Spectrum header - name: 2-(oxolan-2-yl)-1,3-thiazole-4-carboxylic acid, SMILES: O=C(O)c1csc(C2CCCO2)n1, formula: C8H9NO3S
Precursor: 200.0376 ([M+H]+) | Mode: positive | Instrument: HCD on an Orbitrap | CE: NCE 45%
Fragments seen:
s above 30% of base peak: 71.0488 [C4H7O+] | m 5-30%: 43.0541 [C3H7+], 136.0214 [C7H6NS+], 200.0376 [C8H10NO3S+] | w below 5%: 41.0384 [C3H5+], 129.9955 [C4H4NO2S+], 170.0271 [C7H8NO2S+], 182.0271 [C8H8NO2S+]
